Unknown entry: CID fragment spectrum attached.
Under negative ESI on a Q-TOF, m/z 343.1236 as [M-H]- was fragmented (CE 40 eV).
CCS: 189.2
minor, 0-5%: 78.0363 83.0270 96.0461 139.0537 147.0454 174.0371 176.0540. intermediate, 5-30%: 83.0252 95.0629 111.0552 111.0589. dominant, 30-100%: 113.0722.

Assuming [M-H]-, what neutral mass results? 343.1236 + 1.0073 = 344.1309 Da.
Only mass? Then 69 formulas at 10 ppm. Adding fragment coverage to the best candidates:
C17H20N4O2S +0.5 ppm, 100%
C15H22FN2O4P +2.2 ppm, 100%
C14H21FN4O3S -2.8 ppm, 100%
C14H18F2N4O4 +3.7 ppm, 100%
Spectrum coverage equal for C17H20N4O2S and C14H18F2N4O4. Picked C17H20N4O2S, +0.5 ppm, RDBE 10.
Top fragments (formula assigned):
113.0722 C5H9N2O-, loss of C12H10N2OS
111.0552 C5H7N2O-, loss of C12H12N2OS
96.0461 C5H6NO-, loss of C12H13N3OS
95.0629 C5H7N2-, loss of C12H12N2O2S
83.0252 C3H3N2O-, loss of C14H16N2OS
78.0363 C5H4N-, loss of C12H15N3O2S
Fragment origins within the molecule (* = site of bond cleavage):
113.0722 *NCC(=O)NC1CC1
111.0552 *NCC(=O)NC1CC1
96.0461 *CC(=O)NC1CC1
83.0252 *CNC(=O)NC*
Conclusion: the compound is C1(NC(=O)CNC(=O)NCc2sc(-c3ccccc3)nc2C)CC1, formula C17H20N4O2S.
